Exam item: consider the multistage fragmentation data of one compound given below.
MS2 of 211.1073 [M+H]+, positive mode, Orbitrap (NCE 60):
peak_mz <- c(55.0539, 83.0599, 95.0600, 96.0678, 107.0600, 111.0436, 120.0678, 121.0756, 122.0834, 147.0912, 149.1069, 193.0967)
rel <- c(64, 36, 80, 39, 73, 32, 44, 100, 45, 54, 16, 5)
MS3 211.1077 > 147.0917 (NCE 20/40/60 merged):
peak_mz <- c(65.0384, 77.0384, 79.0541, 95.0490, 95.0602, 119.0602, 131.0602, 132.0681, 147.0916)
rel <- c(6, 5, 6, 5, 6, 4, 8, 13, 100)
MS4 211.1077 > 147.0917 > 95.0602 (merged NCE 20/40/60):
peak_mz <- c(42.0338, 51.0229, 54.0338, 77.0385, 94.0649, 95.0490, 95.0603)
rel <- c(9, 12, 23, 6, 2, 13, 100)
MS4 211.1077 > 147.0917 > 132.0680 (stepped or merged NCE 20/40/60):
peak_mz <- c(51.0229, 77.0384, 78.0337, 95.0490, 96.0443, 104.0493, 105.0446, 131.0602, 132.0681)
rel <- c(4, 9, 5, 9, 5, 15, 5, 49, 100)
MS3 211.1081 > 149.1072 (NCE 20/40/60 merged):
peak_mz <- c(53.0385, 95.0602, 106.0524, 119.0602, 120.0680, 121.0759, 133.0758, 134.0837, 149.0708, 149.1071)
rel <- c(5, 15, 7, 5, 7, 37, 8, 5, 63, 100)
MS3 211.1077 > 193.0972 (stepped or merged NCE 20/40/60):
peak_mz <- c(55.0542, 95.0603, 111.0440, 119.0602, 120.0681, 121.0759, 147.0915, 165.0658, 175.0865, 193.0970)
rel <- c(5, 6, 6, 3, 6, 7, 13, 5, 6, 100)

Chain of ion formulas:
C10H15N2O3+ -(CH4O3)-> C9H11N2+ -(C4H4)-> C5H7N2+
C10H15N2O3+ -(CH4O3)-> C9H11N2+ -(CH3)-> C8H8N2+
C10H15N2O3+ -(CH2O3)-> C9H13N2+
C10H15N2O3+ -(H2O)-> C10H13N2O2+
Proposed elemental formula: C10H14N2O3. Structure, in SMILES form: Cn1ccnc1C1OCCCC1C(=O)O.
